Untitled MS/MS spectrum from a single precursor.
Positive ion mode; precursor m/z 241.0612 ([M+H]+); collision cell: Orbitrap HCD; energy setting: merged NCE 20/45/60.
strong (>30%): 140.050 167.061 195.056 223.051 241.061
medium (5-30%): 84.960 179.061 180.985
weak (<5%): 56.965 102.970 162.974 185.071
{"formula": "C13H8N2O3", "smiles": "c1cc2c(=O)c(C(=O)O)c[nH]c2c2ncccc12", "name": "1,4-DPCA"}
